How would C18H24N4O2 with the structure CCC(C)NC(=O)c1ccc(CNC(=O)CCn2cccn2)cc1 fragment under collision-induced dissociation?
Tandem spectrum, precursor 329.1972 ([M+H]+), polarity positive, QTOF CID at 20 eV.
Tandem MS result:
**intense (30-100%)** 123.0560 [C6H7N2O+]	223.1275	256.1094 [C14H14N3O2+]	261.1604 [C15H21N2O2+]	329.1985 [C18H25N4O2+]
**moderate (5-30%)** 190.1237 [C12H16NO+]	205.0950
CCS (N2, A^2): 183.7
